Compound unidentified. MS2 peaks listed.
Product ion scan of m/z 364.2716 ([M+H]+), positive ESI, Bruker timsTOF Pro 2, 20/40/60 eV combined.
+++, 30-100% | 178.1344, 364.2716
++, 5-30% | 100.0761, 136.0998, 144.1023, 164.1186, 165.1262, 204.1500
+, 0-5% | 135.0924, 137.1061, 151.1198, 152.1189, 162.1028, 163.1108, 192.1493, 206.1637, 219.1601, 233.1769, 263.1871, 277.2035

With [M+H]+ as the ion type, we get M = 364.2716 - 1.0073 = 363.2643.
My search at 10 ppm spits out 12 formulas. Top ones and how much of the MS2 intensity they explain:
C16H34FN5O3 -0.7 ppm, 40%
C17H38N3O3P -2.1 ppm, 48%
C19H33N5O2 +2.5 ppm, 98%
C24H33N3 -8.6 ppm, 58%
C19H38FNO2S +9.9 ppm, 38%
Assigning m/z 100.0761 as C5H10NO+ works for C19H33N5O2; the same peak has no subformula in C24H33N3.
Most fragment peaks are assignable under C19H33N5O2, so it is kept (+2.5 ppm, RDBE 6).
Taking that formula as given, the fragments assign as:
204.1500 C12H18N3+, loss of C7H16N2O2
178.1344 C10H16N3+, loss of C9H18N2O2
164.1186 C9H14N3+, loss of C10H20N2O2
144.1023 C7H14NO2+, loss of C12H20N4
100.0761 C5H10NO+, loss of C14H24N4O; methylene-morpholinium
Structural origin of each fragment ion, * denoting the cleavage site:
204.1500 *CCN(CC*)c1cc(C)nc(C(C)C)n1
144.1023 *CC(O)CN1CCOCC1
100.0761 *CN1CCOCC1
Answer: 1-{4-[6-methyl-2-(propan-2-yl)pyrimidin-4-yl]piperazin-1-yl}-3-(morpholin-4-yl)propan-2-ol; C19H33N5O2; Cc1cc(N2CCN(CC(O)CN3CCOCC3)CC2)nc(C(C)C)n1
Some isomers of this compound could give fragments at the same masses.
